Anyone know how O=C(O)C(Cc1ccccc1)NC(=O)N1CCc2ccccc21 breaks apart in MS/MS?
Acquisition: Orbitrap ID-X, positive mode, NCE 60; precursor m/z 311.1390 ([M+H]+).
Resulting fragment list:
high [over 30%]: 146.0595,128.0490. mid [5 to 30%]: 120.0803,118.0646. low [up to 5%]: 173.0705,103.0538,91.0538.
